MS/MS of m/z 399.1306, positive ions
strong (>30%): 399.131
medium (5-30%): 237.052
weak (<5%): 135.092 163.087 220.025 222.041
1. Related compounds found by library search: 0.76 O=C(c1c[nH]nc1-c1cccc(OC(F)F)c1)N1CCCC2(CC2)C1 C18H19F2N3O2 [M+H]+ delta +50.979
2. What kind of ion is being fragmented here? [M+H]+
3. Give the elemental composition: C20H22N4OS2
4. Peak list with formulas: 237.052 C11H13N2S2+; 135.092 C8H11N2+
5. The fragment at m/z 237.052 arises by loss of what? C9H10N2O
6. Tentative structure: C1CN(C(=O)C2CCc3cnn(C)c3C2)Cc2cc(-c3csc(C)n3)sc21
7. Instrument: Orbitrap ID-X
8. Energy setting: 20% (normalized)
